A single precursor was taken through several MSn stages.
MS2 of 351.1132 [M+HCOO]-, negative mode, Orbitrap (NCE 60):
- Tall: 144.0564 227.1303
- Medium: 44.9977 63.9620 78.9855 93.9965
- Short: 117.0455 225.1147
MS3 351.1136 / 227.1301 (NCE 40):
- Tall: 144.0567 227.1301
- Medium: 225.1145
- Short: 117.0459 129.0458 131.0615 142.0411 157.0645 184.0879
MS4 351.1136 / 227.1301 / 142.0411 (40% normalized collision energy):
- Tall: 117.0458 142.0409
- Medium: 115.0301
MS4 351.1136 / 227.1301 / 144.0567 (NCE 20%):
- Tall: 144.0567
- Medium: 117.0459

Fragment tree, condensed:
C15H19N4O4S-, minus C2H4O4S gives C13H15N4-, minus C5H11N gives C8H4N3-
C15H19N4O4S-, minus C2H4O4S gives C13H15N4-, minus C5H9N gives C8H6N3-
formula: C14H18N4O2S
smiles: CS(=O)(=O)N1CCC(CNc2ncnc3ccccc23)C1
